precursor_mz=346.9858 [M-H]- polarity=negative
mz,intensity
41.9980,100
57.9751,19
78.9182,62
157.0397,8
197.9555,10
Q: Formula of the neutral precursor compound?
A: C15H13BrN2OS
Q: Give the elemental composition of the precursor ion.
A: C15H12BrN2OS-
Q: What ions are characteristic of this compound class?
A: 78.9182 = bromide; 41.9980 = cyanate
Q: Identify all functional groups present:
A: amide, benzene ring, aryl bromide
Q: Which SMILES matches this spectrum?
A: c1cccc(CNC(=S)NC(=O)c2ccc(Br)cc2)c1
Q: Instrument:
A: Orbitrap ID-X
Q: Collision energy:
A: NCE 60%
